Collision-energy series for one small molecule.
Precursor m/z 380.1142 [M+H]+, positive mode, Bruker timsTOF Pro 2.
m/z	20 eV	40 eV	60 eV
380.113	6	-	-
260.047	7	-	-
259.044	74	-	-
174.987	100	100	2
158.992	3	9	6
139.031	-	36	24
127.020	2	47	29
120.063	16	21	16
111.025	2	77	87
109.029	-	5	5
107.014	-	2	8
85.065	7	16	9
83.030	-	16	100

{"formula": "C16H20F3NO4S", "name": "N-cyclopropyl-N-(2,2-difluoroethyl)-3-fluoro-4-(oxan-4-yloxy)benzene-1-sulfonamide", "smiles": "O=S(=O)(c1ccc(OC2CCOCC2)c(F)c1)N(CC(F)F)C1CC1"}
